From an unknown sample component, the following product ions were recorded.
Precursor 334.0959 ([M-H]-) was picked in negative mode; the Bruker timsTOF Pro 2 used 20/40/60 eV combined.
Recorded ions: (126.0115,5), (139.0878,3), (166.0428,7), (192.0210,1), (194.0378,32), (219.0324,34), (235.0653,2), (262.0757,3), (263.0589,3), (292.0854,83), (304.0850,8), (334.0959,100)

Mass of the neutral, [M-H]- basis: 334.0959 + 1.0073 = 335.1032 Da
Accurate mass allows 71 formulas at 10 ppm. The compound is C16H18ClN3O3 (-1.5 ppm, 9 rings plus double bonds).
Assigned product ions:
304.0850 C15H15ClN3O2-, loss of formaldehyde (CH2O)
292.0854 C14H15ClN3O2-, loss of ketene (C2H2O)
219.0324 C11H8ClN2O-, loss of C5H9NO2
194.0378 C10H9ClNO-, loss of C6H8N2O2
166.0428 C9H9ClN-, loss of C7H8N2O3
Formula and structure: C16H18ClN3O3; CC(=O)N1CC(NC(=O)C2CCN(c3cccc(Cl)c3)C2=O)C1
Stereochemistry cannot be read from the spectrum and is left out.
